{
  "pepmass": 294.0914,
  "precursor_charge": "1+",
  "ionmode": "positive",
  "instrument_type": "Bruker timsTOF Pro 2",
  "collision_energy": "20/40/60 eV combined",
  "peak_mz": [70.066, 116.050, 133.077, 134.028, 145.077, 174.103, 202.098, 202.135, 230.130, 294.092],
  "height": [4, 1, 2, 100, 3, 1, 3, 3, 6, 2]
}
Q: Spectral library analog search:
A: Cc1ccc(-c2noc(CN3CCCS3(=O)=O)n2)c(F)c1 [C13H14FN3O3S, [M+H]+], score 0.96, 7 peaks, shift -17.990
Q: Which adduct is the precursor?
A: [M+H]+
Q: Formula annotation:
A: C13H15N3O3S
Q: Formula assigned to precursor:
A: C13H16N3O3S+
Q: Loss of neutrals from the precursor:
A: O2S (sulfur dioxide) to 230.130
Q: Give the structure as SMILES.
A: Cc1ccccc1-c1noc(CN2CCCS2(=O)=O)n1
